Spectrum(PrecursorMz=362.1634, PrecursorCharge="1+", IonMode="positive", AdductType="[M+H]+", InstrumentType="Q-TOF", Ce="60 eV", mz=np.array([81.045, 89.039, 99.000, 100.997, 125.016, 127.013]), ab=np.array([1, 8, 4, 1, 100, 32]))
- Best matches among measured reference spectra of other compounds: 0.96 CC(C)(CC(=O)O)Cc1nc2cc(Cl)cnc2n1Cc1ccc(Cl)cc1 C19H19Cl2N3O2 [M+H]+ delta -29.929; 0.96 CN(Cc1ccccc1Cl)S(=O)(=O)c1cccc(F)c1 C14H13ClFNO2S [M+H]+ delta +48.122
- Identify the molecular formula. C19H24ClN3O2
- For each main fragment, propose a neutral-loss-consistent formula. 125.016 C7H6Cl+, 89.039 C7H5+
- Tentative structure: c1(CN(C)C(=O)C2CCOC2c2cnn(C(C)C)c2)cccc(Cl)c1
